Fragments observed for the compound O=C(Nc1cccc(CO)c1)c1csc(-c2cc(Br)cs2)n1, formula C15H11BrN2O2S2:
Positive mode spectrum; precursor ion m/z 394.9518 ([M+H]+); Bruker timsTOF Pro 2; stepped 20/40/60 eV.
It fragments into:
106.066 136 C7H8N+, 135.027 35, 162.038 151, 164.971 31 C7H3NS2+, 175.010 61, 190.032 32, 199.917 367, 243.889 109 C7H3BrNS2+, 271.884 403 C8H3BrNOS2+, 376.942 999 C15H10BrN2OS2+, 394.953 54 C15H12BrN2O2S2+
CCS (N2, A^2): 184.6
